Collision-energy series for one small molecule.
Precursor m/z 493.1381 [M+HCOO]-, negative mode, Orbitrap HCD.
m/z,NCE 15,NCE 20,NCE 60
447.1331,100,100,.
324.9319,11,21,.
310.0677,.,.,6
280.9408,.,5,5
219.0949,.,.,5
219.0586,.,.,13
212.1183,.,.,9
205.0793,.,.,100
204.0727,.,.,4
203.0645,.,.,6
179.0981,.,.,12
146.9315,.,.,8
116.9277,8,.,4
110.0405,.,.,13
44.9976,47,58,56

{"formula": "C21H25FN4O2S2", "smiles": "Cc1[nH]nc(-c2c(C)sc(C)c2S(=O)(=O)N2CCN(c3ccccc3F)CC2)c1C", "name": "1-{[4-(3,4-DIMETHYL-1H-PYRAZOL-5-YL)-2,5-DIMETHYLTHIOPHEN-3-YL]SULFONYL}-4-(2-FLUOROPHENYL)PIPERAZINE"}
